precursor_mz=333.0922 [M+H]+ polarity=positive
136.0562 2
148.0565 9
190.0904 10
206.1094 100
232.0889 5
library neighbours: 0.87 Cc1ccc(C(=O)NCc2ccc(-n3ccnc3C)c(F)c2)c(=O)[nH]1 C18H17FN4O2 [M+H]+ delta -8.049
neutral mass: 332.0840
formula: C16H14ClFN4O
fragments: 206.1094 C11H13FN3+, 190.0904 C11H11FN2+
rdbe: 11
smiles: Cc1nccn1-c1ccc(CNC(=O)c2cc(Cl)c[nH]2)cc1F
instrument: Bruker timsTOF Pro 2
collision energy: 40 eV
ccs: 185.4
